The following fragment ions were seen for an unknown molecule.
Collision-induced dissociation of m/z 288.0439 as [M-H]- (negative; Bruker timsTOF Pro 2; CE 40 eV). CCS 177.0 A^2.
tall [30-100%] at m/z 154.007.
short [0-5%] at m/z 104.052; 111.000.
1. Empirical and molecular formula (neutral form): C15H12ClNO3
2. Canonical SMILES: O=C(O)c1cccc(CNC(=O)c2cccc(Cl)c2)c1
